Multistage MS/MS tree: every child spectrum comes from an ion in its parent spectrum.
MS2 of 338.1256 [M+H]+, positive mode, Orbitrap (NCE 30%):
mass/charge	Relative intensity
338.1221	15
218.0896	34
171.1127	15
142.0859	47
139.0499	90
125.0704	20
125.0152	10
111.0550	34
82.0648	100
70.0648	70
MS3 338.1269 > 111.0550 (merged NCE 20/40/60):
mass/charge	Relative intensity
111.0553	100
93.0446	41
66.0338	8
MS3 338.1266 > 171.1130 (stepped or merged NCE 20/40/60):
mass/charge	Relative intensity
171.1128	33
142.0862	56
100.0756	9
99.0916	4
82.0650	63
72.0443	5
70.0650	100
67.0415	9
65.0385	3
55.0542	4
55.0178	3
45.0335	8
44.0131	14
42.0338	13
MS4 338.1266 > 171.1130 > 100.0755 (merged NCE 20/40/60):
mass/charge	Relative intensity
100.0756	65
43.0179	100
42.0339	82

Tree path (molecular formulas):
C16H21ClN3O3+ -(C11H14ClNO2)-> C5H7N2O+
C16H21ClN3O3+ -(C8H6ClNO)-> C8H15N2O2+ -(C3H5NO)-> C5H10NO+
- Proposed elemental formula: C16H20ClN3O3
- Structure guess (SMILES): CC1OC2(CCN(C(=O)NCc3ccccc3Cl)CC2)NC1=O
- Exam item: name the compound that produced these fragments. N-[(2-chlorophenyl)methyl]-2-methyl-3-oxo-1-oxa-4,8-diazaspiro[4.5]decane-8-carboxamide
